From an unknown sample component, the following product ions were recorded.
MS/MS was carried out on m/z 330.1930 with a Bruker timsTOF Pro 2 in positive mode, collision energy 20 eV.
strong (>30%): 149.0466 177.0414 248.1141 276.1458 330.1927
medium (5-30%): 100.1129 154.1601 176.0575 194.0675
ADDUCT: [M+H]+
FORMULA: C17H23N5O2
SMILES: O=C(Cn1ncn2nccc2c1=O)N(CC1CC1)C1CCCCC1
